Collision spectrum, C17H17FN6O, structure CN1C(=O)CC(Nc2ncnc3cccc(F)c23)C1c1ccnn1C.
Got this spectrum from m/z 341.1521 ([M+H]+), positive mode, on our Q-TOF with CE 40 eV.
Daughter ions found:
119.061 17
121.077 22
164.063 100 C8H7FN3+
178.098 41 C9H12N3O+
262.110 32
267.099 13
282.116 45 C15H13FN5+
310.112 21 C16H13FN5O+
